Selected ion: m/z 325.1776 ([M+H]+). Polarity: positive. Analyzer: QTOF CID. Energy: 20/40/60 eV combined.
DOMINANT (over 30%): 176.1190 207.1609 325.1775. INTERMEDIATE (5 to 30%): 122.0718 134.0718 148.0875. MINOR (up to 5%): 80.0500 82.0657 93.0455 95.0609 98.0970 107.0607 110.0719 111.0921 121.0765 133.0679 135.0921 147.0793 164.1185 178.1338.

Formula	C17H20N6O
Name	4-cyano-N-methyl-N-[1-(6-methylpyridazin-3-yl)piperidin-3-yl]-1H-pyrrole-2-carboxamide
Smiles	Cc1ccc(N2CCCC(N(C)C(=O)c3cc(C#N)c[nH]3)C2)nn1
